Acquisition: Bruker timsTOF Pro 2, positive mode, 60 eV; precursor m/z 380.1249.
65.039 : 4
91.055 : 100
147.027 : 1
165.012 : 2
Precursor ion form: [M+H]+
Formula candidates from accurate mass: C20H23ClFNOS (+0.9 ppm), C23H16F3NO (-2.0 ppm), C18H19F2N3O2S (+2.7 ppm); 125 CHNOPSFCl formulas within 10 ppm
Formula: C18H19F2N3O2S
Ion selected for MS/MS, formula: C18H20F2N3O2S+
What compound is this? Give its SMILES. Cc1nn(Cc2ccccc2)c2sc(C(=O)NCCC(O)C(F)F)cc12
